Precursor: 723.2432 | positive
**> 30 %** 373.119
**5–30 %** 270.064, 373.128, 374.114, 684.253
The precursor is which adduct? [2M+Na]+
Determine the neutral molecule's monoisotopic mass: 350.1267
Elemental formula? C20H18N2O4
MS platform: Bruker timsTOF Pro 2
Collision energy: 20 eV
Collision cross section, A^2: 251.7
